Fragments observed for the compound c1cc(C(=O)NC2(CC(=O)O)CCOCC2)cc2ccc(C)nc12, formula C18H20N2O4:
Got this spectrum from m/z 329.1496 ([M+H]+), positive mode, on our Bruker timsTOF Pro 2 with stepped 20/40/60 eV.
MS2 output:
187.087 1.000 [C11H11N2O+]
329.151 0.943 [C18H21N2O4+]
144.081 0.207 [C10H10N+]
143.073 0.150 [C10H9N+]
239.118 0.095 [C15H15N2O+]
142.066 0.083 [C10H8N+]
269.129 0.082 [C16H17N2O2+]
169.076 0.071 [C11H9N2+]
128.050 0.037 [C9H6N+]
186.089 0.021
CCS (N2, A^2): 184.9
